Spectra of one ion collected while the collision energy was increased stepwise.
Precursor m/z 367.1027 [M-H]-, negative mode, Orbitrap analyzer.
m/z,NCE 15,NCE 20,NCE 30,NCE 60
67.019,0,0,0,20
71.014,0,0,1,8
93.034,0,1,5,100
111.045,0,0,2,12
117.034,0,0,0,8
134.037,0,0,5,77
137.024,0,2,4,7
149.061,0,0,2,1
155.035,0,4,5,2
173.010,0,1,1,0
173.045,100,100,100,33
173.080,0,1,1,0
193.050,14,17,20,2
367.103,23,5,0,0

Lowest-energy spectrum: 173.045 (C7H9O5-) on top. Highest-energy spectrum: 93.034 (C6H5O-) on top.
{"fragments": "193.050 C10H9O4-, 173.045 C7H9O5-, 134.037 C8H6O2-, 111.045 C6H7O2-, 93.034 C6H5O-, 67.019 C4H3O-", "formula": "C17H20O9", "np_class": "Shikimates and Phenylpropanoids > Phenylpropanoids (C6-C3)", "smiles": "COc1cc(C=CC(=O)OC2C(O)CC(O)(C(=O)O)CC2O)ccc1O", "name": "4-Feruloylquinic acid", "reported_from": "Coffea canephora, Coffea arabica"}
